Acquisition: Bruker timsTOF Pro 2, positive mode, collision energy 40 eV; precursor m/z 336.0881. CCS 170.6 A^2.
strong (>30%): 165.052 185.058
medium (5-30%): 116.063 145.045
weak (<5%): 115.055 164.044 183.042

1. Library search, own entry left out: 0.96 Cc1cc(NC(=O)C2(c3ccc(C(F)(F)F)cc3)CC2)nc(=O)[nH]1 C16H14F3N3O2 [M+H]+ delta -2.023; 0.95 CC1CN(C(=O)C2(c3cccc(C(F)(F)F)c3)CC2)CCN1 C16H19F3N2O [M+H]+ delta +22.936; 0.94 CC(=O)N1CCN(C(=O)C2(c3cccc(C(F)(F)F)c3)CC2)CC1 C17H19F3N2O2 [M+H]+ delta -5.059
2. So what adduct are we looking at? [M+H]+
3. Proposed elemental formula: C14H16F3NO3S
4. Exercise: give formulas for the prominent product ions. 185.058 C10H8F3+, 183.042 C10H6F3+, 145.045 C10H6F+
5. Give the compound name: N-(2-methanesulfonylethyl)-1-[3-(trifluoromethyl)phenyl]cyclopropane-1-carboxamide
6. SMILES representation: CS(=O)(=O)CCNC(=O)C1(c2cccc(C(F)(F)F)c2)CC1
